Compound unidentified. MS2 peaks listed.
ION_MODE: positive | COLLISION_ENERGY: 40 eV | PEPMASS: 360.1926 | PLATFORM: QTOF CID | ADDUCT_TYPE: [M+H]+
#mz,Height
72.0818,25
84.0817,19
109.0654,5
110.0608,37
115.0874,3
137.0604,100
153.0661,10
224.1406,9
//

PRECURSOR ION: C19H26N3O4+
FRAGMENTS: 224.1406 C11H18N3O2+; 153.0661 C7H9N2O2+; 137.0604 C8H9O2+; 110.0608 C6H8NO+; 109.0654 C7H9O+; 84.0817 C5H10N+; 72.0818 C4H10N+
FORMULA: C19H25N3O4
RDBE: 9
SMILES: COc1ccc2c(c1)OC(C)(C)CN(C(=O)NCCc1cc(C)no1)C2
